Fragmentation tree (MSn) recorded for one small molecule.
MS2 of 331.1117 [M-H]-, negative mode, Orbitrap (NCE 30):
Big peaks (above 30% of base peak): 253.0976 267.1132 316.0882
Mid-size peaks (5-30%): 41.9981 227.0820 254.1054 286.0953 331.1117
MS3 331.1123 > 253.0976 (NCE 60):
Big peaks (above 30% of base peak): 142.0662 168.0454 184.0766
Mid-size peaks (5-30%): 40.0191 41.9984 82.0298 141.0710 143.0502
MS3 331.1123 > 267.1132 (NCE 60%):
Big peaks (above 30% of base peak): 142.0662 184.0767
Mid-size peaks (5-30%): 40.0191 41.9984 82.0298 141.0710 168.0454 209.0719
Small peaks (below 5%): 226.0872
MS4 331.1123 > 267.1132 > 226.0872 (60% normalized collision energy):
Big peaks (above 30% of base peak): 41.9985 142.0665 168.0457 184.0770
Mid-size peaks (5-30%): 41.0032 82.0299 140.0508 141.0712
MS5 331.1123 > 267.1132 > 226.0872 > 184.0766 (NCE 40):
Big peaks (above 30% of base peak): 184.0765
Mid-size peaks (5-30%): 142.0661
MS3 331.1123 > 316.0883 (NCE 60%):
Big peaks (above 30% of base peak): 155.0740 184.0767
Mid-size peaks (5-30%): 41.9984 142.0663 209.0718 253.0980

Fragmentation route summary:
C17H19N2O3S- -(C2H6OS)-> C15H13N2O2-
C17H19N2O3S- -(CH4OS)-> C16H15N2O2- -(C2H3N)-> C14H12NO2- -(C2H2O)-> C12H10NO-
C17H19N2O3S- -(CH3)-> C16H16N2O3S-
Identify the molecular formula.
C17H20N2O3S
Compound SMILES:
Cc1[nH]c(=O)c(C(=O)NC(C)C[S+](C)[O-])cc1-c1ccccc1
